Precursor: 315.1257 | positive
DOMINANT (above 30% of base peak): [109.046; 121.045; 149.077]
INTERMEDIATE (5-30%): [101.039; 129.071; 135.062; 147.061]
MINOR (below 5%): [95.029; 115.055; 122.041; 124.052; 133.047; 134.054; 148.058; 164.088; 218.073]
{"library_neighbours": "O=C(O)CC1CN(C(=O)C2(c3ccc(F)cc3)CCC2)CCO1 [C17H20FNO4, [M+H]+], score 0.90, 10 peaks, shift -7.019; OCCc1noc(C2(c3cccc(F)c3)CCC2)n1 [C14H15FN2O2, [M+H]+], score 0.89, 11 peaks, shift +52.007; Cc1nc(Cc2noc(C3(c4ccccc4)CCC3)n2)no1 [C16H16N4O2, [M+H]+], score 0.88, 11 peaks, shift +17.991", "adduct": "[M+H]+", "candidate_formulas": "C18H19ClN2O (-0.5 ppm), C16H15FN4O2 (+1.7 ppm), C11H22O10 (-9.1 ppm); 47 CHNOPSFCl formulas within 10 ppm", "formula": "C16H15FN4O2", "precursor_ion": "C16H16FN4O2+", "diagnostic_ions": "109.046 = fluorobenzyl", "smiles": "Fc1ccc(C2(c3nc(Cc4noc(C)n4)no3)CCC2)cc1", "instrument": "Bruker timsTOF Pro 2", "collision_energy": "40 eV", "ccs": "167.9"}
